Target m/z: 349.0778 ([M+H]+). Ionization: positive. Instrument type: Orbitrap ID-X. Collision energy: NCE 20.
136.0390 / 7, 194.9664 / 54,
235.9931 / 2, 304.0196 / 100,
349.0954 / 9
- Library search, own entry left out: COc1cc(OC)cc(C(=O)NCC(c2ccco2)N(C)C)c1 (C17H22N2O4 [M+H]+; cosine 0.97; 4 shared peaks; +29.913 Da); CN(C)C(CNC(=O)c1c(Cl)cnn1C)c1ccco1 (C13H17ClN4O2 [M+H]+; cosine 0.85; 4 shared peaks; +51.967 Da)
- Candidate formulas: C10H17ClN8S2 (-0.3 ppm), C10H8F4N8O2 (-0.3 ppm), C17H17ClN2O2S (+1.7 ppm), C21H14FO2P (-2.9 ppm), C10H19F2N2O5PS (-4.3 ppm); 58 CHNOPSFCl formulas within 5 ppm
- Which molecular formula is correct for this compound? C17H17ClN2O2S
- Product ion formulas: 304.0196 C15H11ClNO2S+; 194.9664 C9H4ClOS+; 136.0390 C7H6NO2+
- Which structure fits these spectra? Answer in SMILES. CN(C)C(CNC(=O)c1sc2ccccc2c1Cl)c1ccco1
